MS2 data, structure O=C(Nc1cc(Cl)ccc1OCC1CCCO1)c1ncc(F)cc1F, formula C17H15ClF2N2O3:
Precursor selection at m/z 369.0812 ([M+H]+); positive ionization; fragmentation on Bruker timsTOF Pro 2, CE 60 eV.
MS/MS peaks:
85.066:70 <C5H9O+>
99.000:56
114.016:1000 <C5H2F2N+>
126.996:21
132.026:94
141.027:32 <C6H3F2N2+>
142.011:51 <C6H2F2NO+>
154.006:41
168.026:36
204.050:74 <C11H6F2N2+>
239.018:42 <C11H6ClF2N2+>
267.013:115 <C12H6ClF2N2O+>
CCS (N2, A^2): 178.3
